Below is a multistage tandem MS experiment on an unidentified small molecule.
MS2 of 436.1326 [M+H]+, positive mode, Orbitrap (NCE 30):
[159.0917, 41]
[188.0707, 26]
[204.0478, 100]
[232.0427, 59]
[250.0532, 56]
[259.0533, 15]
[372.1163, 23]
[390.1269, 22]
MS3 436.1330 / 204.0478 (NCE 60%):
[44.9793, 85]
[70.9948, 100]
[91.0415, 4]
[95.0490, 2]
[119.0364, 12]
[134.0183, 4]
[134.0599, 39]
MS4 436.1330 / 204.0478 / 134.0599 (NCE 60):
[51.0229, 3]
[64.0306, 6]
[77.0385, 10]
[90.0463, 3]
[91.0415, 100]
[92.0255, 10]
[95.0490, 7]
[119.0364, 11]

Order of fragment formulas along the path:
C23H22N3O4S+, minus C12H12N2O3 gives C11H10NOS+
1. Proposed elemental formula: C23H21N3O4S
2. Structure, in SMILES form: COc1ccc(-c2nc(CC(=O)NC(Cc3c[nH]c4ccccc34)C(=O)O)cs2)cc1
